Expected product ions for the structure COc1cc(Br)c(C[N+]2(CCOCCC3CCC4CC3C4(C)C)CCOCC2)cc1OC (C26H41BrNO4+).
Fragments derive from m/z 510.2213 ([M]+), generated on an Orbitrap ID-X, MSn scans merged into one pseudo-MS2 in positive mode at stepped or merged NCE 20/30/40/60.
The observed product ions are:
strong (>30%): 228.9858 [C9H10BrO2+]
medium (5-30%): 77.0385 [C6H5+] 78.0463 [C6H6+] 79.0542 [C6H7+] 89.0386 [C7H5+] 95.0491 [C6H7O+] 107.0491 [C7H7O+] 184.9597 [C7H6BrO+]
